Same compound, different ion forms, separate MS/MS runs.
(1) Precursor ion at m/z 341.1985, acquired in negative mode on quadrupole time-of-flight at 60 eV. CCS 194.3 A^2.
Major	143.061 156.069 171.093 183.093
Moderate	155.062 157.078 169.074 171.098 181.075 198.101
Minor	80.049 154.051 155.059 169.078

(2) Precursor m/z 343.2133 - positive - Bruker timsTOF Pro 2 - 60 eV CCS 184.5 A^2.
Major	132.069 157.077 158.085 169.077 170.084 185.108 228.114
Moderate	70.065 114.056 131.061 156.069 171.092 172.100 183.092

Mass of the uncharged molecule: 342.2058 from 341.1985 as [M-H]-; 342.2060 from 343.2133 as [M+H]+.
Formula: C19H26N4O2
Fragments: from the [M-H]- precursor, 183.093 C12H11N2-, 171.093 C11H11N2-, 157.078 C10H9N2-, 156.069 C10H8N2-, 143.061 C9H7N2-
Smiles: COC1CCN(C(=O)N2CCC(c3nc4ccccc4[nH]3)CC2)CC1
Name: 2-[1-(4-methoxypiperidine-1-carbonyl)piperidin-4-yl]-1H-1,3-benzodiazole
